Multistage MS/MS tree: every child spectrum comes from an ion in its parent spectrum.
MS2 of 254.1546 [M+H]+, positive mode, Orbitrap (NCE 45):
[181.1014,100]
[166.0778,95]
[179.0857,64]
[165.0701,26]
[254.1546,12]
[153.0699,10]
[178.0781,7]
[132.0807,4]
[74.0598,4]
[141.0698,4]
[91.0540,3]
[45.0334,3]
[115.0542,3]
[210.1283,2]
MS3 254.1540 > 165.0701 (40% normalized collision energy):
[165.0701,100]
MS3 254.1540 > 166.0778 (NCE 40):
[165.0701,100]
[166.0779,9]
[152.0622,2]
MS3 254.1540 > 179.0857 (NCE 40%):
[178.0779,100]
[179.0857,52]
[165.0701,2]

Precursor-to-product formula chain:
C17H20NO+ -(C4H11NO)-> C13H9+
C17H20NO+ -(C4H10NO)-> C13H10+
C17H20NO+ -(C3H9NO)-> C14H11+
{"formula": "C17H19NO", "class": "Amines", "smiles": "CN1CCOC(c2ccccc2)c2ccccc2C1", "name": "Nefopam"}
